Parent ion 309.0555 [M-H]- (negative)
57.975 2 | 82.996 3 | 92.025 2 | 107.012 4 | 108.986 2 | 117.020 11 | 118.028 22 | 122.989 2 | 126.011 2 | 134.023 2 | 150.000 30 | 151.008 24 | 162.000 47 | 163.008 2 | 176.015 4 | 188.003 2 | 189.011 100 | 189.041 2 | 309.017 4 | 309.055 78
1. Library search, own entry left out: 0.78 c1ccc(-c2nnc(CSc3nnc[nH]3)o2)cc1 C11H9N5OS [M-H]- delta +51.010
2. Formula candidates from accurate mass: C8H17F2O8P (-0.4 ppm), C15H11N4O2P (+2.6 ppm), C14H10N6OS (-2.9 ppm), C16H13F3OS (-3.7 ppm), C12H19ClO5S (-4.5 ppm); 42 CHNOPSFCl formulas within 5 ppm
3. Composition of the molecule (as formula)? C14H10N6OS
4. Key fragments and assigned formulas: 151.008 C5H3N4S-, 150.000 C5H2N4S-, 118.028 C5H2N4-, 117.020 C5HN4-
5. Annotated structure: c1ccc(-c2nnc(CSc3ncnc4nc[nH]c34)o2)cc1
6. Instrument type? Orbitrap ID-X
7. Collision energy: NCE 20/30/45/60 merged
